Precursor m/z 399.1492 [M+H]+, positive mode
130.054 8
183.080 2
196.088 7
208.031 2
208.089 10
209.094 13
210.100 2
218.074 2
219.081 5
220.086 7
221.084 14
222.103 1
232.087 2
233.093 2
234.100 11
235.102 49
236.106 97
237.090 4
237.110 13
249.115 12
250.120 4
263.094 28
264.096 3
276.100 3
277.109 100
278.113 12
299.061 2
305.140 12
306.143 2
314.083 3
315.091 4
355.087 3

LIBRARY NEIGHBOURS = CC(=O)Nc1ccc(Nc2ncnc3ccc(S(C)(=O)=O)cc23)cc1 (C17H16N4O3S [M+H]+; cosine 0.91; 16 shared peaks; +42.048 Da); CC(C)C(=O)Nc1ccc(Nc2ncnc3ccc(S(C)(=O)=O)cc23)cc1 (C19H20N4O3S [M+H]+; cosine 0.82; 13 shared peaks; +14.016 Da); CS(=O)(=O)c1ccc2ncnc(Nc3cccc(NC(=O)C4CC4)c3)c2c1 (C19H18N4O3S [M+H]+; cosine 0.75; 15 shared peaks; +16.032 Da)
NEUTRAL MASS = 398.1413
FORMULA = C20H22N4O3S
PRECURSOR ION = C20H23N4O3S+
SMILES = CC(C)CC(=O)Nc1ccc(Nc2ncnc3ccc(S(C)(=O)=O)cc23)cc1
INSTRUMENT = Bruker timsTOF Pro 2
COLLISION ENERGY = 60 eV
CCS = 213.3
